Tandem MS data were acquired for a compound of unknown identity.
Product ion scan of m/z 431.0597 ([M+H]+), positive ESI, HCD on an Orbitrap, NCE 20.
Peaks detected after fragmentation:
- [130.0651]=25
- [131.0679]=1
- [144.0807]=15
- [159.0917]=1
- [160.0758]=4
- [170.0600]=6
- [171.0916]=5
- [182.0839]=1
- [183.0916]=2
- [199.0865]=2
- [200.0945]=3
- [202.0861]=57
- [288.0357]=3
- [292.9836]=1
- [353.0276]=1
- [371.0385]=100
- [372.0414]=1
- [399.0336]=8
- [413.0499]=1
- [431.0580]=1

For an [M+H]+ ion, the uncharged species has mass 431.0597 - 1.0073 = 430.0524 Da.
The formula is C20H19BrN2O4 (-0.9 ppm, RDBE 12).
Formulas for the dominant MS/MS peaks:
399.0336 C19H16BrN2O3+, loss of methanol (CH4O)
371.0385 C18H16BrN2O2+, loss of C2H4O2
202.0861 C12H12NO2+, loss of C8H8BrNO2
200.0945 C12H12N2O+, loss of C8H8BrO3
171.0916 C11H11N2+, loss of C9H9BrO4
170.0600 C11H8NO+, loss of C9H12BrNO3
160.0758 C10H10NO+, loss of C10H10BrNO3
144.0807 C10H10N+, loss of C10H10BrNO4
130.0651 C9H8N+, loss of C11H12BrNO4; indolylmethyl (quinolinium)
Annotated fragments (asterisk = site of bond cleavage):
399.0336 *C(=O)C(Cc1c[nH]c2ccccc12)NC(=O)COc1ccc(Br)cc1
371.0385 *C(Cc1c[nH]c2ccccc12)NC(=O)COc1ccc(Br)cc1
202.0861 *C(Cc1c[nH]c2ccccc12)C(=O)OC
200.0945 *CC(=O)NC(*)Cc1c[nH]c2ccccc12
All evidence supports C20H19BrN2O4 with the connectivity c1cc(Br)ccc1OCC(=O)NC(Cc1c[nH]c2ccccc12)C(=O)OC.
